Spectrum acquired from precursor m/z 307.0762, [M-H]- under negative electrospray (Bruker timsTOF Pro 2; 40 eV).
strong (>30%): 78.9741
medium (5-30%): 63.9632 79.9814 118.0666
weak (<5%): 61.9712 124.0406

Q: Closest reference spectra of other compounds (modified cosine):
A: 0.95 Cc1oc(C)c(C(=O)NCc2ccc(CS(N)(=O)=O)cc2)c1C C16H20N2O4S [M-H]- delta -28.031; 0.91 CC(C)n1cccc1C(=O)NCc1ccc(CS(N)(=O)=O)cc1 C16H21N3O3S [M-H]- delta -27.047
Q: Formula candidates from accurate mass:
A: C14H16N2O4S (+1.3 ppm), C6H16Cl2F2N8 (-2.7 ppm), C11H20N2O4S2 (-9.6 ppm); 63 CHNOPSFCl formulas within 10 ppm
Q: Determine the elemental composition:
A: C14H16N2O4S
Q: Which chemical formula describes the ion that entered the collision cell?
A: C14H15N2O4S-
Q: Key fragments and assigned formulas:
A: 118.0666 C8H8N-; 78.9741 HNO2S-; 63.9632 O2S-
Q: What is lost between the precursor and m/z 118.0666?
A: C6H7NO4S
Q: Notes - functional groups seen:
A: amide, sulfonamide, benzene ring, furan
Q: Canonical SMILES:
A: Cc1occc1C(=O)NCc1ccc(CS(N)(=O)=O)cc1
